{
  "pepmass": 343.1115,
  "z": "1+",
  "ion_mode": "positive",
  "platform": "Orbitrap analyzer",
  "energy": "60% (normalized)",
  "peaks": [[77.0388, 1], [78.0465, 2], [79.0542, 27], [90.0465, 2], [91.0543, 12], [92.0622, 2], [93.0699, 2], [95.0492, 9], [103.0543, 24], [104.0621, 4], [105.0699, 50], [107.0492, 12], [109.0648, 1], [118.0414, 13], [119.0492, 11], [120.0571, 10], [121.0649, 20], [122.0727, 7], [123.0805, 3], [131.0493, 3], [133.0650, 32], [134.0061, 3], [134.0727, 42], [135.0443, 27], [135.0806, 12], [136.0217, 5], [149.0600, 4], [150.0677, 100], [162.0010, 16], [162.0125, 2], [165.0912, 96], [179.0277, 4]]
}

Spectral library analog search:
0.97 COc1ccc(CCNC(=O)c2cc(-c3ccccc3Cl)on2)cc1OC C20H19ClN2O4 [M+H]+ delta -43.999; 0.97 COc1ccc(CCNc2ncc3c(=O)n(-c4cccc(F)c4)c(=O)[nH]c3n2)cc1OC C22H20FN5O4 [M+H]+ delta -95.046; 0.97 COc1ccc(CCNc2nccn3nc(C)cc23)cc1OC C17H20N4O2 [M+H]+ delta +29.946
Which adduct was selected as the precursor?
[M+H]+
Candidate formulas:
C11H18N8OS2 (-0.8 ppm), C18H18N2O3S (+1.2 ppm), C18H16ClFN4 (-1.5 ppm), C16H23O4PS (-3.6 ppm); 44 CHNOPSFCl formulas within 5 ppm
Which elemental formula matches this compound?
C18H18N2O3S
Molecular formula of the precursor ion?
C18H19N2O3S+
Which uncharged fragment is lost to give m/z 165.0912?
C8H6N2OS
Structure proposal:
c1(OC)cc(C(C)NC(=O)c2ccc3ncsc3c2)ccc1OC
